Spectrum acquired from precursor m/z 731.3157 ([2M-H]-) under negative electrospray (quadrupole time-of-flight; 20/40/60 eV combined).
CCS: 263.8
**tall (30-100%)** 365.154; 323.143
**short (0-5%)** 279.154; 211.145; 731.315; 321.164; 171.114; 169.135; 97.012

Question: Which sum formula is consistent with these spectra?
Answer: C18H26N2O4S
Question: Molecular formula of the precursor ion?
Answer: C36H51N4O8S2-
Question: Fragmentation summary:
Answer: 365.154 C18H25N2O4S-, 323.143 C16H23N2O3S-, 279.154 C15H23N2OS-
Question: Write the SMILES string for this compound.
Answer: CC(=O)N(CC(=O)O)C1CCCN(C(=O)CCCc2cccs2)CC1
Question: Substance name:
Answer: 2-(N-{1-[4-(thiophen-2-yl)butanoyl]azepan-4-yl}acetamido)acetic acid
